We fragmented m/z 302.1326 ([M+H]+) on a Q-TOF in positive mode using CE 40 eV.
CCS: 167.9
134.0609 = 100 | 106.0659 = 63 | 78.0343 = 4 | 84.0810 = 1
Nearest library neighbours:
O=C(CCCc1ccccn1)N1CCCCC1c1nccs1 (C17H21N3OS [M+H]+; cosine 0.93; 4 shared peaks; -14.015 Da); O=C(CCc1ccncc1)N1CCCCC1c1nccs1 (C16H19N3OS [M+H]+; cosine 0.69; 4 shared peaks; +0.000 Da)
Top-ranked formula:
C16H19N3OS
Interpreted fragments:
134.0609 C8H8NO+; 106.0659 C7H8N+; 78.0343 C5H4N+
Write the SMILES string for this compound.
O=C(CCc1ccccn1)N1CCCCC1c1nccs1
